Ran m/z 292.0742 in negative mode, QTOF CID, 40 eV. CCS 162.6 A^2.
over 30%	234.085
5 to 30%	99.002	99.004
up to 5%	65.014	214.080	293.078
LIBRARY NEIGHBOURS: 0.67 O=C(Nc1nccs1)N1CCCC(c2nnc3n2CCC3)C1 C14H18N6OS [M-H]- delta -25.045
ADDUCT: [M-H]-
CANDIDATE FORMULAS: C11H14F3N3OS (+1.7 ppm), C8H16ClN7OS (-3.7 ppm), C13H15N3O3S (-6.6 ppm), C7H14F3N3O6 (-6.8 ppm); 44 CHNOPSFCl formulas within 10 ppm
FORMULA: C11H14F3N3OS
FRAGMENTS: 99.002 C3H3N2S-
SMILES: O=C(CN1CCCC(C(F)(F)F)C1)Nc1nccs1
